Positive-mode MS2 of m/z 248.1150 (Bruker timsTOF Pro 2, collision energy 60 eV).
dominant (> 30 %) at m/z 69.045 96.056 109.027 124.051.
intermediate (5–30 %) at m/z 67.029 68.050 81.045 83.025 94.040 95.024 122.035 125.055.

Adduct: [M+H]+
Candidate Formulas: C11H13N5O2 (+3.2 ppm), C9H18N3O3P (-3.5 ppm), C8H17ClF3N3 (+5.7 ppm), C6H13F4N5O (+8.5 ppm), C10H17NO6 (+8.6 ppm); 10 CHNOPSFCl formulas within 10 ppm
Formula: C11H13N5O2
Rdbe: 8
Smiles: Cn1c(=O)c2c(ncn2CCCC#N)n(C)c1=O
Name: 4-(1,3-dimethyl-2,6-dioxo-2,3,6,7-tetrahydro-1H-purin-7-yl)butanenitrile
